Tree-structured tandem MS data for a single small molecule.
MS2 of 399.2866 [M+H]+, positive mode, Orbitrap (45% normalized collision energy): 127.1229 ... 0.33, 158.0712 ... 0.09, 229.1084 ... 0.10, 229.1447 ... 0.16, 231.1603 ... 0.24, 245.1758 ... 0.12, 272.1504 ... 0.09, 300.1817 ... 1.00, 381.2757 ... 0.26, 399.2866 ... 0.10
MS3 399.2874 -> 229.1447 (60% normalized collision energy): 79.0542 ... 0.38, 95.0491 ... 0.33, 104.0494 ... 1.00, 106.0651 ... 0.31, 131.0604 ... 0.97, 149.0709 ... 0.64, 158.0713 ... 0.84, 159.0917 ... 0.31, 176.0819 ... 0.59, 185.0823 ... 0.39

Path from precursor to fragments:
C22H35N6O+ -(C9H18N2O)-> C13H17N4+
formula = C22H34N6O
name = N,N-DIETHYL-5,7-DIMETHYL-2-[4-(2-METHYLPROPYL)PIPERAZINE-1-CARBONYL]PYRIDO[2,3-D]PYRIMIDIN-4-AMINE
smiles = CCN(CC)c1nc(C(=O)N2CCN(CC(C)C)CC2)nc2nc(C)cc(C)c12
